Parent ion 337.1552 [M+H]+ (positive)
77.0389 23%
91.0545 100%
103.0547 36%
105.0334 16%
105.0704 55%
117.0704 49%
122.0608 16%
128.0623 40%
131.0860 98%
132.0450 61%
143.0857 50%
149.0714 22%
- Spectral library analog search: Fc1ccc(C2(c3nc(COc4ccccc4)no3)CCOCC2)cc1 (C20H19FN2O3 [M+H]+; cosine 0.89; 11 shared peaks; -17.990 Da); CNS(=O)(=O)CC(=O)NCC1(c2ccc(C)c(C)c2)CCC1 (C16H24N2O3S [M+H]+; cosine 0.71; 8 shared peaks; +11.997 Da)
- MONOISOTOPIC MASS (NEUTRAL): 336.1474
- Formula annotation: C20H20N2O3
- Annotate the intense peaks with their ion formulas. 143.0857 C11H11+, 131.0860 C10H11+, 117.0704 C9H9+, 105.0704 C8H9+, 91.0545 C7H7+
- Marker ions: 77.0389 = phenyl
- How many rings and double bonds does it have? 12
- Deduced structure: c1ccccc1C1(c2nc(COc3ccccc3)no2)CCOCC1
- Name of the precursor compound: 3-(phenoxymethyl)-5-(4-phenyloxan-4-yl)-1,2,4-oxadiazole
- MS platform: Bruker timsTOF Pro 2
- Collision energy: 40 eV
- Collision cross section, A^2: 176.6
